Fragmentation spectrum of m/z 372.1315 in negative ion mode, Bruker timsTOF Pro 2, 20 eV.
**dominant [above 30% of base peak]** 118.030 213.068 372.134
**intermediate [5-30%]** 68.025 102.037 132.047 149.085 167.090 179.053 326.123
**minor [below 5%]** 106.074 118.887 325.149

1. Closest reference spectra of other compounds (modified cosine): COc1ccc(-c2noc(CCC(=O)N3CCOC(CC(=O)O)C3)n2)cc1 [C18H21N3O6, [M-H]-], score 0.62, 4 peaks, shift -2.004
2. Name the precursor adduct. [M+HCOO]-
3. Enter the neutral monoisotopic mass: 327.1331
4. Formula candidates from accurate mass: C8H19ClFN9O2 (-0.4 ppm), C16H17N5O3 (+0.5 ppm), C13H24ClF2N3S (-4.5 ppm); 40 CHNOPSFCl formulas within 10 ppm
5. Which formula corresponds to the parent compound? C16H17N5O3
6. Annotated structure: N#Cc1ccc(OCC(=O)N2CCOC(Cn3ccnn3)C2)cc1
